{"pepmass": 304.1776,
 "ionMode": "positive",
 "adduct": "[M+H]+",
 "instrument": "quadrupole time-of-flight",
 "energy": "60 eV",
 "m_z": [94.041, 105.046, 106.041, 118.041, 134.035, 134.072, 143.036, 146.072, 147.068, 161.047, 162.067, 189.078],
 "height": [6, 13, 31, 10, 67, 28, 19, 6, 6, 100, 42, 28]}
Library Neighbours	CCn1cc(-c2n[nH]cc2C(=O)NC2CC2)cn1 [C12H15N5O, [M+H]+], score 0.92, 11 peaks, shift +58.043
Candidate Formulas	C15H21N5O2 (+2.6 ppm), C13H26N3O3P (-2.8 ppm), C14H26ClN3O2 (-3.4 ppm), C10H19F2N9 (-9.3 ppm); 14 CHNOPSFCl formulas within 10 ppm
Formula	C15H21N5O2
Smiles	CCn1cc(-c2n[nH]cc2C(=O)NC2COC(C)(C)C2)cn1
